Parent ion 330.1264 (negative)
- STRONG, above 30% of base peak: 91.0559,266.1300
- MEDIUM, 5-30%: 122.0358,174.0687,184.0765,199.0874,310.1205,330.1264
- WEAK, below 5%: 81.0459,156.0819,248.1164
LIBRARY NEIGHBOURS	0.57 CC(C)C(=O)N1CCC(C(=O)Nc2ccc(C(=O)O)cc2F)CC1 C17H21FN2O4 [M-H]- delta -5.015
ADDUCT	[M-H]-
CANDIDATE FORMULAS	C18H22NO3P (-0.2 ppm), C17H18FN3O3 (+1.4 ppm), C9H22FN5O5S (+3.3 ppm), C12H27ClNO5P (+6.5 ppm); 53 CHNOPSFCl formulas within 10 ppm
FORMULA	C17H18FN3O3
FRAGMENTS	310.1205 C17H16N3O3-; 266.1300 C16H16N3O-; 184.0765 C12H10NO-; 122.0358 C5H4N3O-
NEUTRAL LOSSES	FH (hydrogen fluoride) to 310.1205
GROUPS	carboxylic acid, amide, benzene ring, pyrrolidine, pyrazole
SMILES	Cn1ncc(C(=O)O)c1C(=O)N1CC(F)C(Cc2ccccc2)C1
INSTRUMENT	Bruker timsTOF Pro 2
COLLISION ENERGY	20 eV
CCS	176.3
